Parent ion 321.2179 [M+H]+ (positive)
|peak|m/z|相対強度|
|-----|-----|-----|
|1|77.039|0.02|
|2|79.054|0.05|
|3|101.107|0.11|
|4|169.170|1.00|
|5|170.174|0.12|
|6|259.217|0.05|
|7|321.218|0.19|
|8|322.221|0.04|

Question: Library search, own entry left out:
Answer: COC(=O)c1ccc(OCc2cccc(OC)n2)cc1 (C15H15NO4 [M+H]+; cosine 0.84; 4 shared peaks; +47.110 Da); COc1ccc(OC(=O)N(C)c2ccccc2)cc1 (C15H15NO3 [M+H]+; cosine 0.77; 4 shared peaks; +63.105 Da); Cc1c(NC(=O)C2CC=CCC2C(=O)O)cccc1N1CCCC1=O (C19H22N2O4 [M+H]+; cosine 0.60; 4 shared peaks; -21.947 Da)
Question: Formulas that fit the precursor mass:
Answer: C18H28N2O3 (+2.0 ppm), C16H33O4P (-3.2 ppm), C12H29N6O2P (+5.2 ppm); 15 CHNOPSFCl formulas within 10 ppm
Question: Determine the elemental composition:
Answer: C18H28N2O3
Question: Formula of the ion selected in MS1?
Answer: C18H29N2O3+
Question: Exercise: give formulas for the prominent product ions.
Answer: 259.217 C17H27N2+, 169.170 C10H21N2+, 101.107 C5H13N2+, 79.054 C6H7+
Question: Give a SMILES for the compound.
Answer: O=C(O)C1(C(=O)N2CCCN(C3CCCC3)CC2)CC=CCC1
Question: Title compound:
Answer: 1-(4-cyclopentyl-1,4-diazepane-1-carbonyl)cyclohex-3-ene-1-carboxylic acid
Question: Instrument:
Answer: Bruker timsTOF Pro 2
Question: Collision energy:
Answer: 20/40/60 eV combined
Question: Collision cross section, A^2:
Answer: 172.6
